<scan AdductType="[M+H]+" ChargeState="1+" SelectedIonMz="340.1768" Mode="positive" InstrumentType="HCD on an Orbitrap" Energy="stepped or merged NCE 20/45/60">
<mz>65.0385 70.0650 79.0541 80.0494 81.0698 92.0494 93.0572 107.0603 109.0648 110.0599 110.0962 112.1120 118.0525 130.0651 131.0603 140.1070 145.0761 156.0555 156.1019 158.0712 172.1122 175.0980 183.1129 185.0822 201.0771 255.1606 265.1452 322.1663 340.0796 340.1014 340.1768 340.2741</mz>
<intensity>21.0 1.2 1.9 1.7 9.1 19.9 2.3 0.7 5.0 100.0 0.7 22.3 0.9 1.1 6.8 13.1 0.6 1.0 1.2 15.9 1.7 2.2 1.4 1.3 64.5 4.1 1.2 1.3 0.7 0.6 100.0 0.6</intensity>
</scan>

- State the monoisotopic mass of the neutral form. 339.1695
- formula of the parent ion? C18H22N5O2+
- Which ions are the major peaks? 201.0771 C10H9N4O+; 112.1120 C7H14N+; 110.0599 C6H8NO+
- Deduce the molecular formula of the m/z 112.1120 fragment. C7H14N+
- For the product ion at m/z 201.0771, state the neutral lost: C8H13NO
- Determine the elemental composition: C18H21N5O2
- Count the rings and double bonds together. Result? 11
- Structure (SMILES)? c1cc(N2C(=O)N(C)C3(CCCCC3)C2=O)n(Cc2ccccn2)n1
